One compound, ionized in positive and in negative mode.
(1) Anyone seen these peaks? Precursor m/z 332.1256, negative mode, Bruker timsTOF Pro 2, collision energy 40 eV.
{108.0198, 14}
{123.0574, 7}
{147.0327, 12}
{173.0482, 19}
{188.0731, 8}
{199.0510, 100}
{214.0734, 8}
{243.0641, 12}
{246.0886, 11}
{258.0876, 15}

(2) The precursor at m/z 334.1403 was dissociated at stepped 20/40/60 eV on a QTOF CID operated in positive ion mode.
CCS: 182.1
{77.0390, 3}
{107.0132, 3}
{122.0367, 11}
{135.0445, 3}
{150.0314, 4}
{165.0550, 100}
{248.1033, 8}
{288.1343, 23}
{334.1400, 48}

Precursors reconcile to 333.1329 from 332.1256 as [M-H]-, 333.1330 from 334.1403 as [M+H]+.
1. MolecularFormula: C16H19N3O5
2. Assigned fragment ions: from the [M-H]- precursor, 258.0876 C13H12N3O3-, 246.0886 C12H12N3O3-, 199.0510 C11H7N2O2-, 147.0327 C8H5NO2-, 108.0198 C4H2N3O-
3. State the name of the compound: 2-[4-(2,4-dimethoxybenzamido)-1H-pyrazol-1-yl]-2-methylpropanoic acid
4. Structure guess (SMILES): c1c(NC(=O)c2ccc(OC)cc2OC)cnn1C(C)(C)C(=O)O
